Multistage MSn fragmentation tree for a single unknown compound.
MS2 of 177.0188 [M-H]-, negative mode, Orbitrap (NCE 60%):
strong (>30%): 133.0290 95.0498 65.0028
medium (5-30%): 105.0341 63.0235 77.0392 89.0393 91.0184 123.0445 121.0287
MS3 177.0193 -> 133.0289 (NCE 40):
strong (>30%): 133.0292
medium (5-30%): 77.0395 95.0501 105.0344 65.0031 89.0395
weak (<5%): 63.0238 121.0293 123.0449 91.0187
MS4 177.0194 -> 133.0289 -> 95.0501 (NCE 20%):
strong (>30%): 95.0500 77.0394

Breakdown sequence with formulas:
C9H5O4- -(CO2)-> C8H5O2-
{"formula": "C9H6O4", "smiles": "OC(=O)c1coc2cccc(O)c12"}
